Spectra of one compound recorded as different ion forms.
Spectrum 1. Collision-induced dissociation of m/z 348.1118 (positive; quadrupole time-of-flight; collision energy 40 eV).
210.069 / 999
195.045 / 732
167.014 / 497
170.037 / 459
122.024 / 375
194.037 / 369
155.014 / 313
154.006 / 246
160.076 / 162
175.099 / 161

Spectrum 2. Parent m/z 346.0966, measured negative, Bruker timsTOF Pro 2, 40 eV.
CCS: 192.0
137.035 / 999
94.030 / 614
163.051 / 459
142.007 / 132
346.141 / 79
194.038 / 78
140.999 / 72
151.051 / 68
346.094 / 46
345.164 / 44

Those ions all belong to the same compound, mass 347.1045 from 348.1118 as [M+H]+, 347.1039 from 346.0966 as [M-H]-.
Best-fit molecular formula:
C17H18ClN3O3
Can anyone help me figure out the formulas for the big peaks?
from the [M-H]- precursor, 194.038 C10H9ClNO-; 163.051 C8H7N2O2-; 142.007 C6H5ClNO-; 137.035 C6H5N2O2-; 94.030 C5H4NO-
Give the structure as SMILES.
N(C(=O)c1cc[nH]c(=O)c1)C1CCN(c2cc(Cl)ccc2OC)C1
